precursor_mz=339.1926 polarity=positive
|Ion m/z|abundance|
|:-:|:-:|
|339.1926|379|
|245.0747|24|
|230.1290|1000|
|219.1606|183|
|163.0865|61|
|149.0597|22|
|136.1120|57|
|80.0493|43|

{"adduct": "[M+H]+", "neutral_mass": "338.1855", "formula": "C18H22N6O", "fragments": "230.1290 C13H16N3O+, 219.1606 C12H19N4+, 163.0865 C9H11N2O+, 136.1120 C9H14N+, 80.0493 C5H6N+", "rdbe": "11", "groups": "tertiary amine, nitrile, pyridine, piperidine", "smiles": "N#Cc1ccnc(OCC2CCCN(Cc3nnc4n3CCC4)C2)c1", "instrument": "Orbitrap ID-X", "collision_energy": "NCE 20"}
